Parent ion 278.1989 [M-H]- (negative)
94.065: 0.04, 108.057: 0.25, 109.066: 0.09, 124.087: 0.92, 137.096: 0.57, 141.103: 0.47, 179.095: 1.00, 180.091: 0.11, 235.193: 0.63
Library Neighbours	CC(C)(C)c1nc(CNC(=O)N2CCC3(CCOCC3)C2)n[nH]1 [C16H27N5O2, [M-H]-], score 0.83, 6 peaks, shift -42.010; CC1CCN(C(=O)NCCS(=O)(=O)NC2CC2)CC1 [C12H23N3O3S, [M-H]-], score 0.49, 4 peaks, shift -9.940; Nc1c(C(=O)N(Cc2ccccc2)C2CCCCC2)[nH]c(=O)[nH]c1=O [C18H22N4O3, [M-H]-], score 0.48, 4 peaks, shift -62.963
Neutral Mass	279.2059
Candidate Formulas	C14H25N5O (+1.0 ppm), C13H30ClN3O (-5.6 ppm), C13H29NO5 (+5.7 ppm); 5 CHNOPSFCl formulas within 10 ppm
Formula	C14H25N5O
Fragments	179.095 C8H11N4O-, 141.103 C7H13N2O-, 124.087 C6H10N3-
Smiles	CC1CCCN(C(=O)NCc2n[nH]c(C(C)(C)C)n2)C1
Name	N-[(5-tert-butyl-1H-1,2,4-triazol-3-yl)methyl]-3-methylpiperidine-1-carboxamide
Instrument	Bruker timsTOF Pro 2
Collision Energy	40 eV
Ccs	178.6
